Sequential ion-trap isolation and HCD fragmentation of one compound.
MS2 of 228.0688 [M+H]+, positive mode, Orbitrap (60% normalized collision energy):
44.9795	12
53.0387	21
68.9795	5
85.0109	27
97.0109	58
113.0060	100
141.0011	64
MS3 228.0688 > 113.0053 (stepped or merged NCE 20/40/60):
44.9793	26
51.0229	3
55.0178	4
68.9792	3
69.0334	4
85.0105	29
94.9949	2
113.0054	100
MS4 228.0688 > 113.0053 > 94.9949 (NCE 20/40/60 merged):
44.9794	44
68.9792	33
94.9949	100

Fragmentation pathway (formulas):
C10H14NO3S+ -(C5H9NO2)-> C5H5OS+ -(H2O)-> C5H3S+
formula: C10H13NO3S
smiles: O=C(O)c1ccc(CN2CCOCC2)s1
name: 5-(morpholin-4-ylmethyl)thiophene-2-carboxylic acid
